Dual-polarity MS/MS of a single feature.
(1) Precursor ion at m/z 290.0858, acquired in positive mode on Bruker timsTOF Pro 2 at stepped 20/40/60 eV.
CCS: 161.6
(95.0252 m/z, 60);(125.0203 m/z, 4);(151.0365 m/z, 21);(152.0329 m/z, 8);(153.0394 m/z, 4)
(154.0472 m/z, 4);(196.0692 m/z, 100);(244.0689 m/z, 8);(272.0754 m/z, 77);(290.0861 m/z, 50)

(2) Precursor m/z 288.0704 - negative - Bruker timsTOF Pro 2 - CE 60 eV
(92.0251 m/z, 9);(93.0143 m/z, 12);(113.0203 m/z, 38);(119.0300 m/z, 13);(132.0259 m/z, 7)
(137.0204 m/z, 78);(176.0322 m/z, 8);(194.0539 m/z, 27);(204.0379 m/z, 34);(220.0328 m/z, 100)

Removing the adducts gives 289.0785 from 290.0858 as [M+H]+, 289.0777 from 288.0704 as [M-H]-.
formula: C13H9F2N5O
fragments: from the [M-H]- precursor, 220.0328 C10H4F2N3O-; 204.0379 C10H4F2N3-; 194.0539 C9H6F2N3-; 113.0203 C6H3F2-; 93.0143 C6H2F-
smiles: O=C(Nc1cc(-c2cccc(F)c2F)n[nH]1)c1cc[nH]n1
